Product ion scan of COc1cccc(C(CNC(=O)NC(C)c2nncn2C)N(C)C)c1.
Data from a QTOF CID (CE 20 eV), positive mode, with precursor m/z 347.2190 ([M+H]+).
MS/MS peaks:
dominant (30-100%): 127.098 [C5H11N4+], 153.077 [C6H9N4O+], 195.149 [C11H19N2O+], 221.129 [C12H17N2O2+], 302.161 [C15H20N5O2+], 347.219 [C17H27N6O2+] | intermediate (5-30%): 84.056 [C3H6N3+], 150.092 [C9H12NO+], 176.071 [C10H10NO2+], 178.123 [C11H16NO+], 219.113 [C12H15N2O2+] | minor (0-5%): 110.072 [C5H8N3+]
Ion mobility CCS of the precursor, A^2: 180.1
